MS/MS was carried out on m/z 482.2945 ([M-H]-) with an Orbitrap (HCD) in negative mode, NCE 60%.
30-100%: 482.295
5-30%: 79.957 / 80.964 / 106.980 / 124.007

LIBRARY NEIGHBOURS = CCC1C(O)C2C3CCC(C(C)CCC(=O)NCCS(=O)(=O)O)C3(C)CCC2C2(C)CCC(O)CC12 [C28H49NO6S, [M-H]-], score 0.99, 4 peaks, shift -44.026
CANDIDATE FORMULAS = C26H45NO5S (-0.1 ppm), C29H42ClN3O (+0.3 ppm), C24H42ClF4N3 (+3.0 ppm), C28H47Cl2NO (-3.5 ppm); 35 CHNOPSFCl formulas within 5 ppm
FORMULA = C26H45NO5S
DIAGNOSTIC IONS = 124.007 = taurine, 79.957 = SO3 radical anion
NP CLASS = Terpenoids > Steroids > Cholane steroids
GROUPS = amide; alcohol; sulfonic acid; steroid-type tetracycle
SMILES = CC(CCC(=O)NCCS(=O)(=O)O)C1CCC2C3CCC4CC(O)CCC4(C)C3CCC12C
NAME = Taurolithocholic acid
REPORTED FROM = Homo sapiens
